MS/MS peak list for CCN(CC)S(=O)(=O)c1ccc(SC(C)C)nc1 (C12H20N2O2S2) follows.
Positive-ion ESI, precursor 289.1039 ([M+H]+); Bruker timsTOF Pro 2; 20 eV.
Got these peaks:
msms = {72.0809: (15, "C4H10N+"), 175.9844: (6, "C5H6NO2S2+"), 247.0579: (100, "C9H15N2O2S2+"), 249.0538: 10, 289.1046: (39, "C12H21N2O2S2+")}
Ion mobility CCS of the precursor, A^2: 167.4
